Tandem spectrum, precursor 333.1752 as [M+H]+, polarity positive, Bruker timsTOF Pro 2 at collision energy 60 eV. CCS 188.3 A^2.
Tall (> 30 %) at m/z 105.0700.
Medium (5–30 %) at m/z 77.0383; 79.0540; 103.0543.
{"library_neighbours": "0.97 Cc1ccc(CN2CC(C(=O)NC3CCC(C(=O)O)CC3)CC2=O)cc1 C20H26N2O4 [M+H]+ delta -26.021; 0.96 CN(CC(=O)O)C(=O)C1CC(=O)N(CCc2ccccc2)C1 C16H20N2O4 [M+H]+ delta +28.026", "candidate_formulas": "C12H19F3N8 (-1.7 ppm), C15H29N2O2PS (-2.4 ppm), C17H24N4OS (+2.5 ppm), C13H24N4O6 (-5.0 ppm), C11H24ClF3N6 (-7.2 ppm); 36 CHNOPSFCl formulas within 10 ppm", "formula": "C17H24N4OS", "smiles": "N(C(=O)CN(C)Cc1cccc(C)c1)c1nnc(CC(C)C)s1", "name": "2-{methyl[(3-methylphenyl)methyl]amino}-N-[5-(2-methylpropyl)-1,3,4-thiadiazol-2-yl]acetamide"}
